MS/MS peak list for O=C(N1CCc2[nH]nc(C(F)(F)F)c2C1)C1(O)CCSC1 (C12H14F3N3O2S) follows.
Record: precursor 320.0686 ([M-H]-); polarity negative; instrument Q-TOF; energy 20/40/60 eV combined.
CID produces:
w, below 5%: 93.0135, 98.0240 [C4H4NO2-], 101.0058 [C4H5OS-], 143.0423 [C6H5F2N2-], 163.0486 [C6H6F3N2-], 170.0531 [C7H6F2N3-], 178.0422 [C8H5FN3O-], 198.0480 [C8H6F2N3O-]
m, 5-30%: 146.0283 [C5H8NO2S-], 190.0597 [C7H7F3N3-], 218.0542 [C8H7F3N3O-], 300.0620 [C12H12F2N3O2S-]
s, above 30% of base peak: 161.0332 [C6H4F3N2-], 320.0690 [C12H13F3N3O2S-]
